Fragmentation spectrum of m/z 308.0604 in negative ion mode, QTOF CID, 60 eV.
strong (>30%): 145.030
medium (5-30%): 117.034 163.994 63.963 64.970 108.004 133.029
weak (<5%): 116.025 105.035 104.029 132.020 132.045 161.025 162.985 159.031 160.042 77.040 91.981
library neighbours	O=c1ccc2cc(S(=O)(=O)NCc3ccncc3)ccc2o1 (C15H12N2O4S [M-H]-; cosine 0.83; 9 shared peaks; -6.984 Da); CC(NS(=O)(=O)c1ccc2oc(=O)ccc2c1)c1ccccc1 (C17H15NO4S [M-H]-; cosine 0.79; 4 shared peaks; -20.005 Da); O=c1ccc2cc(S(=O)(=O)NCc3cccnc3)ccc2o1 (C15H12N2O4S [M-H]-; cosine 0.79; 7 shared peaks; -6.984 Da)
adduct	[M-H]-
candidate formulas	C14H15NO5S (+1.9 ppm), C9H13ClF5N3O (+3.1 ppm), C7H13ClFN9S (-3.4 ppm); 59 CHNOPSFCl formulas within 10 ppm
formula	C14H15NO5S
rdbe	8
smiles	O=c1ccc2cc(S(=O)(=O)NCC3CCCO3)ccc2o1
